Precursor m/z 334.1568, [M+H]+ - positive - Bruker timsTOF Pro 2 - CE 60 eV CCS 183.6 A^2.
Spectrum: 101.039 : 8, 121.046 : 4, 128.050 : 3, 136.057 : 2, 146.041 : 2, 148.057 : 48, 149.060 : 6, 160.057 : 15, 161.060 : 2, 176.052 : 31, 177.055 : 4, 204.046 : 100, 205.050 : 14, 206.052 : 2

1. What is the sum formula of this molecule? C17H20FN3O3
2. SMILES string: Cc1cc(F)cc2c(=O)c(C(=O)NCC(=O)NC(C)(C)C)c[nH]c12
